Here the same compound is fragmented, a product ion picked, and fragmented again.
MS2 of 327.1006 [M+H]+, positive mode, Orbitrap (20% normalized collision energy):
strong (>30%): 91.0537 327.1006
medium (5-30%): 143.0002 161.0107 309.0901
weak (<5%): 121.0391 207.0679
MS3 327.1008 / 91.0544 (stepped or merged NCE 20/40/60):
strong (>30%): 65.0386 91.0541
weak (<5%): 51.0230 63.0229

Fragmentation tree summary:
C17H16ClN4O+, minus C10H9ClN4O gives C7H7+
Neutral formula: C17H15ClN4O. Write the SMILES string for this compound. Cn1cc(Cl)c(C(=O)N(Cc2ccccc2)c2ccccn2)n1.
